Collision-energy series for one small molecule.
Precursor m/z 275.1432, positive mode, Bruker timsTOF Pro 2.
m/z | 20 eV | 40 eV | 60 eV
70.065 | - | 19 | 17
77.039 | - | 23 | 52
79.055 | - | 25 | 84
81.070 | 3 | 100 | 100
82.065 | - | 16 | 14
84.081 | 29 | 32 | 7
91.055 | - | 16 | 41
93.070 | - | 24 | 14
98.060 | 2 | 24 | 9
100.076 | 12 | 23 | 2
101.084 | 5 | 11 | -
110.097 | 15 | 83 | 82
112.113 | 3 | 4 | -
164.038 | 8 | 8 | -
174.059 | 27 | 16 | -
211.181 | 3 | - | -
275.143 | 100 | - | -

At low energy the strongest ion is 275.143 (C12H23N2O3S+), but at high energy 81.070 (C6H9+) outgrows it.
{"adduct": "[M+H]+", "fragments": "174.059 C7H12NO2S+, 110.097 C7H12N+, 101.084 C5H11NO+, 100.076 C5H10NO+, 98.060 C5H8NO+, 93.070 C7H9+, 91.055 C7H7+, 84.081 C5H10N+", "formula": "C12H22N2O3S", "smiles": "CC1CN(S(=O)(=O)N2CC3CCCC3C2)CCO1"}
